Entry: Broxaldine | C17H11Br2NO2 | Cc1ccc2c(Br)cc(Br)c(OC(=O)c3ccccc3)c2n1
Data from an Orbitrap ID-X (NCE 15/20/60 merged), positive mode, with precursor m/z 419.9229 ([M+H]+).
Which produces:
strong (>30%): 105.033 [C7H5O+]
medium (5-30%): 95.049 [C6H7O+]
weak (<5%): 77.038 [C6H5+]
